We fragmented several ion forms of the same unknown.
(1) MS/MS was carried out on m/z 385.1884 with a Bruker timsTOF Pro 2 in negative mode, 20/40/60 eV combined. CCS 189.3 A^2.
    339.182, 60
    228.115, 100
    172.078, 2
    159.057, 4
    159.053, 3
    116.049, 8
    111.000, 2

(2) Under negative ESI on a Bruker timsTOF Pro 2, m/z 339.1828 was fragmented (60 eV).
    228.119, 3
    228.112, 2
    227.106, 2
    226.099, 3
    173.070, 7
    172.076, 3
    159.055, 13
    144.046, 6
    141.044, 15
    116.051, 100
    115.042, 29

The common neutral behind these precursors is 340.1902 from 385.1884 as [M+HCOO]-; 340.1901 from 339.1828 as [M-H]-.
1. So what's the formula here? C19H24N4O2
2. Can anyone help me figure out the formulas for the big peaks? from the [M-H]- precursor, 173.070 C10H9N2O-; 159.055 C9H7N2O-; 141.044 C9H5N2-; 116.051 C8H6N-; 115.042 C8H5N-
3. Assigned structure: c1(C(=O)N2CCN(CCC(=O)NC3CC3)CC2)cccc2cc[nH]c12
4. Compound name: N-cyclopropyl-3-[4-(1H-indole-7-carbonyl)piperazin-1-yl]propanamide
